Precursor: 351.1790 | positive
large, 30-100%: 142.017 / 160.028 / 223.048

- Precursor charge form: [M+Na]+
- Candidate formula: C18H24N4O2
- Precursor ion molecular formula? C18H24N4NaO2+
- Main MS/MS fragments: 223.048 C11H8N2NaO2+
- Detected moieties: urea, benzene ring, piperidine, pyrazole
- Elucidated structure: Cc1c(NC(=O)N2CCC(C)CC2)c(=O)n(-c2ccccc2)n1C
- Instrument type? Orbitrap ID-X
- Energy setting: NCE 60%
